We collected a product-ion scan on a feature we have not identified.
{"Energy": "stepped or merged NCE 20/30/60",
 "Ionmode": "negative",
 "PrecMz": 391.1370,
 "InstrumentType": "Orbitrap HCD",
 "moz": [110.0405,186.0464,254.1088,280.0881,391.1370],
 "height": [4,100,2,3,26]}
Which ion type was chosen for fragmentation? [M-H]-. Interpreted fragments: 186.0464 C10H5FN3-; 110.0405 C6H5FN-. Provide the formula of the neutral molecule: C22H18F2N4O. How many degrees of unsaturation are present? 15. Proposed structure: N#Cc1cnc2ccc(F)cc2c1N1CCC(C(=O)Nc2ccc(F)cc2)CC1. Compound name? 1-(3-cyano-6-fluoroquinolin-4-yl)-N-(4-fluorophenyl)piperidine-4-carboxamide.
